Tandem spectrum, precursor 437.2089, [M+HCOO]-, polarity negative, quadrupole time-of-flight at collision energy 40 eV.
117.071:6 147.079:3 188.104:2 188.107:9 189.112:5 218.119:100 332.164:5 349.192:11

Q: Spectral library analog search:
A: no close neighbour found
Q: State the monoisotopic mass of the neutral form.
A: 392.2100
Q: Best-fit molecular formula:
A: C24H28N2O3
Q: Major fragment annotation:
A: 349.192 C22H25N2O2-, 332.164 C22H22NO2-, 218.119 C13H16NO2-, 188.107 C12H14NO-, 117.071 C9H9-
Q: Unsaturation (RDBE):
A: 12
Q: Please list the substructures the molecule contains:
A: amide, methoxy, benzene ring
Q: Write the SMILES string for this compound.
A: C(C(=O)NCC1(c2cccc(OC)c2)CC1)C1c2ccccc2CCN1C(C)=O
